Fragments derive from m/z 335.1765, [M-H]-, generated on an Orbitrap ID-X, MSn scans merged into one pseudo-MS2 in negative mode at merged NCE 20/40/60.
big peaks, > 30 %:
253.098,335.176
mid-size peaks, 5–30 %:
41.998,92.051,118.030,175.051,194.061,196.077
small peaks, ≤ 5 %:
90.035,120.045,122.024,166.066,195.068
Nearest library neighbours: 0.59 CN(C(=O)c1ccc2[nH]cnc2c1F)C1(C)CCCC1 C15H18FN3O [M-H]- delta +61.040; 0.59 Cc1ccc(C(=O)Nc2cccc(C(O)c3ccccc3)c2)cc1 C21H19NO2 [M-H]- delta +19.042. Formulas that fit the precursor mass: C21H24N2O2 (0.0 ppm), C13H28N4O4S (+1.9 ppm), C19H29O3P (-4.9 ppm); 16 CHNOPSFCl formulas within 5 ppm. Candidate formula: C21H24N2O2. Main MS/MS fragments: 253.098 C15H13N2O2-; 196.077 C13H10NO-; 175.051 C9H7N2O2-; 92.051 C6H6N-; 41.998 CNO-. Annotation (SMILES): C1CCCC(N(C)C(=O)c2cccc(NC(=O)c3ccccc3)c2)C1. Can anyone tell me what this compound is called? 3-(benzoylamino)-N-cyclohexyl-N-methylbenzamide.
